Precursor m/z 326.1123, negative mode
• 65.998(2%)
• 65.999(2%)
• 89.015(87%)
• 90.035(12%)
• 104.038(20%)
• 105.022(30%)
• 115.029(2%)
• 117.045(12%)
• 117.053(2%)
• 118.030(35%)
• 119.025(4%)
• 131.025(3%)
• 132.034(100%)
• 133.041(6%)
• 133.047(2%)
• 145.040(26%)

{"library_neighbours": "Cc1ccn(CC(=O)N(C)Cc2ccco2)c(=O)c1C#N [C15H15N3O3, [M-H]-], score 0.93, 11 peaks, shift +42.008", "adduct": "[M-H]-", "formula": "C15H16F3N3O2", "smiles": "C(F)(F)(F)C1CCCN(C(=O)Cn2ccc(C)c(C#N)c2=O)C1", "instrument": "Bruker timsTOF Pro 2", "collision_energy": "60 eV", "ccs": "168.5"}
